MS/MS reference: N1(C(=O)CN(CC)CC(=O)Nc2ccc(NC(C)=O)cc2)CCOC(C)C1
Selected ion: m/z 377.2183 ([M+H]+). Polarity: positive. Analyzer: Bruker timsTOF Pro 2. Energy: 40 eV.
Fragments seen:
72.081 31
114.092 73
121.076 3
163.087 100
199.145 39
248.140 18
